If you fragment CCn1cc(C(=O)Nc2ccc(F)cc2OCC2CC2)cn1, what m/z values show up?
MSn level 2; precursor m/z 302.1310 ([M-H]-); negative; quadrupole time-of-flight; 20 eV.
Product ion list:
| m/z | rel. int. |
|---|---|
| 247.076 | 100 |
| 302.131 | 86 |
| 152.016 | 29 |
| 246.069 | 17 |
| 203.063 | 12 |
| 95.061 | 8 |
| 230.072 | 7 |
| 230.076 | 4 |
| 95.064 | 4 |
CCS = 174.2
